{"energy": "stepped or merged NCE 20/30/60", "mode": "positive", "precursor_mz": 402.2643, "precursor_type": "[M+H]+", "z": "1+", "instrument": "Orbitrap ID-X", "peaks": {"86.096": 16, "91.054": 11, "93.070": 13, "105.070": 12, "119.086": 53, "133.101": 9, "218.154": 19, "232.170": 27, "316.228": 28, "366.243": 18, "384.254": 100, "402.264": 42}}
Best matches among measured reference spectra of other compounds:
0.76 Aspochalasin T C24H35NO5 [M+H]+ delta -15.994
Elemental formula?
C24H35NO4
Chemical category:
Isoindoles and derivatives / Isoindolines
Give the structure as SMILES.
CC1=CC2C=C(C)C(C)C3C(CC(C)C)NC(=O)C23OC(=O)C=CCC(O)CC1
